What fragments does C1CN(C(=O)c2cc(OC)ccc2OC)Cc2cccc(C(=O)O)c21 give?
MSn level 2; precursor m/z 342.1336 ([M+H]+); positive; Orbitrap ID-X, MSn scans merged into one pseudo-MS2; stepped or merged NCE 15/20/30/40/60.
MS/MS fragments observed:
51.023 9
77.038 9 C6H5+
79.018 31
92.026 14 C6H4O+
95.049 21 C6H7O+
107.013 22
109.065 7 C7H9O+
122.036 27 C7H6O2+
125.060 12 C7H9O2+
165.055 100 C9H9O3+
168.042 10
342.134 28 C19H20NO5+
